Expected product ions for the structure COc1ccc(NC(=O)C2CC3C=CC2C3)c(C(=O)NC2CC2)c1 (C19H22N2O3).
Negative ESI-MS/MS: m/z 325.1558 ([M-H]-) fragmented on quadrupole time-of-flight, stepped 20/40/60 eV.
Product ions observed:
259.110 [100] = C14H15N2O3-,
325.157 [74] = C19H21N2O3-,
244.086 [31] = C13H12N2O3-,
161.048 [25] = C9H7NO2-,
134.025 [20],
160.040 [13] = C9H6NO2-,
226.076 [12] = C13H10N2O2-,
201.067 [10] = C11H9N2O2-
CCS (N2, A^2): 183.7
